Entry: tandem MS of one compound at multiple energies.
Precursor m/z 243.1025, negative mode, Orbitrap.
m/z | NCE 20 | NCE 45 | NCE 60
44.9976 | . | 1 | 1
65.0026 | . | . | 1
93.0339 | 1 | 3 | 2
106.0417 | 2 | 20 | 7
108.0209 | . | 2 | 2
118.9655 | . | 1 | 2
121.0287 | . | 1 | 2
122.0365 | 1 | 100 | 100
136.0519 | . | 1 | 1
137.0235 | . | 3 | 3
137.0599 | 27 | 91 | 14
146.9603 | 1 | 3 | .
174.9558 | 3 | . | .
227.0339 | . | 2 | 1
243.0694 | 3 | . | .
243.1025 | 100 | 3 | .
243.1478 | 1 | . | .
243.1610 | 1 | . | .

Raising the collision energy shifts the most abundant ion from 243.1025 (C15H15O3-) to 122.0365 (C7H6O2-).
Which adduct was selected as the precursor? [M-H]-. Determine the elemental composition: C15H16O3. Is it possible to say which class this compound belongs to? Phenylpropanoids and polyketides / Stilbenes. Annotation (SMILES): COc1cc(O)cc(CCc2ccccc2O)c1. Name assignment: Batatasin IV.
